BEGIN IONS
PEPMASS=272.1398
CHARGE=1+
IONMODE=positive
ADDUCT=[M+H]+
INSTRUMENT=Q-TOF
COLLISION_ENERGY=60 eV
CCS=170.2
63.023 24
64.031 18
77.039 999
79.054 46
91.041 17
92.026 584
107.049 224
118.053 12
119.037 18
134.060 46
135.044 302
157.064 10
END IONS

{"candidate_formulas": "C15H17N3O2 (+1.6 ppm), C7H21N5O4S (+4.1 ppm), C13H22NO3P (-4.5 ppm), C7H22ClN7S (-7.6 ppm); 19 CHNOPSFCl formulas within 10 ppm", "formula": "C15H17N3O2", "fragments": "107.049 C7H7O+, 92.026 C4H2N3+, 77.039 C6H5+", "diagnostic_ions": "77.039 = phenyl", "smiles": "CC(C)CNc1oc(-c2ccc(OC)cc2)nc1C#N", "name": "2-(4-methoxyphenyl)-5-[(2-methylpropyl)amino]-1,3-oxazole-4-carbonitrile"}
